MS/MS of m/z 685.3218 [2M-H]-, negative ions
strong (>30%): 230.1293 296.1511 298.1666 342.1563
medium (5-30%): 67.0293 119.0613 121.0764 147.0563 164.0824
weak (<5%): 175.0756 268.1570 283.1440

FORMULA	C17H21N5O3
FRAGMENTS	342.1563 C17H20N5O3-, 296.1511 C16H18N5O-, 230.1293 C13H16N3O-, 164.0824 C8H10N3O-, 147.0563 C8H7N2O-, 121.0764 C7H9N2-, 119.0613 C7H7N2-, 67.0293 C3H3N2-
SMILES	Cn1nc(C(=O)N2CCC(n3cc(C(=O)O)cn3)CC2)cc1C1CC1
NAME	1-[1-(5-cyclopropyl-1-methyl-1H-pyrazole-3-carbonyl)piperidin-4-yl]-1H-pyrazole-4-carboxylic acid
INSTRUMENT	Bruker timsTOF Pro 2
COLLISION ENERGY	60 eV
CCS	275.8
